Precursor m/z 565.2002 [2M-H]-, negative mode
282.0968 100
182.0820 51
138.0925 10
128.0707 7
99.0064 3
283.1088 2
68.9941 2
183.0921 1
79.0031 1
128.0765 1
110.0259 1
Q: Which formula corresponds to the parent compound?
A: C11H16F3NO4
Q: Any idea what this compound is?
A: 3-methyl-1-[3-(2,2,2-trifluoroethoxy)propanoyl]pyrrolidine-3-carboxylic acid
Q: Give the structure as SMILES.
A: CC1(C(=O)O)CCN(C(=O)CCOCC(F)(F)F)C1
Q: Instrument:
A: Bruker timsTOF Pro 2
Q: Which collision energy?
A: stepped 20/40/60 eV
Q: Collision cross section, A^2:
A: 223.5
